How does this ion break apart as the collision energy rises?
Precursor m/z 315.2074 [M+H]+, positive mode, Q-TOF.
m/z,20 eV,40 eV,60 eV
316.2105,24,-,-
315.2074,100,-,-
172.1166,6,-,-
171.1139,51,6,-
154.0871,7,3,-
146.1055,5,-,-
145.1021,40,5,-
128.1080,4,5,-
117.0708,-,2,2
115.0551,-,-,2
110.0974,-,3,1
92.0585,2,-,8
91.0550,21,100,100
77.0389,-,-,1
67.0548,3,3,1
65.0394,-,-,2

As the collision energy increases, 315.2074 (C19H27N2O2+) gives way to 91.0550 (C7H7+) as the dominant ion.
{"formula": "C19H26N2O2", "smiles": "O=C(NC(c1ccccc1)C1CCC1)N1CCC2(CCOC2)C1"}
